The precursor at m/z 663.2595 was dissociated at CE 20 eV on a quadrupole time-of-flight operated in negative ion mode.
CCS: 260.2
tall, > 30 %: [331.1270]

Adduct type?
[2M-H]-
Which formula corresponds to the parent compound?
C18H18F2N2O2
